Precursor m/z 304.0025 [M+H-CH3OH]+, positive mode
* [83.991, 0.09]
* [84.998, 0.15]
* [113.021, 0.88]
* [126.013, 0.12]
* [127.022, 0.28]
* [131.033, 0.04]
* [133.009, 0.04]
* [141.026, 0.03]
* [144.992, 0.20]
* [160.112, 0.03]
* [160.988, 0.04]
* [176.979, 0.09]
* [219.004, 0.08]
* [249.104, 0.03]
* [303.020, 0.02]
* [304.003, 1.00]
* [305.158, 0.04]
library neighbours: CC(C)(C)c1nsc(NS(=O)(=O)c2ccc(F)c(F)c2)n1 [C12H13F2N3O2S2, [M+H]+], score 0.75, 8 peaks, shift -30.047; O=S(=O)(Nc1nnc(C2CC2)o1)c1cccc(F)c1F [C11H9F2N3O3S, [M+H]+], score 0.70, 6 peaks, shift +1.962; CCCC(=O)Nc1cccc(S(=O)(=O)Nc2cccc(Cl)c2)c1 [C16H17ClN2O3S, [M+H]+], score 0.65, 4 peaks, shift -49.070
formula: C11H11F2N3O3S2
precursor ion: C10H8F2N3O2S2+
fragments: 176.979 C4H5N2O2S2+; 113.021 C6H3F2+
groups: methoxy, sulfonamide, benzene ring, aryl fluoride
smiles: COC(C)c1nsc(NS(=O)(=O)c2ccc(F)c(F)c2)n1
instrument: Bruker timsTOF Pro 2
collision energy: stepped 20/40/60 eV
ccs: 159.0
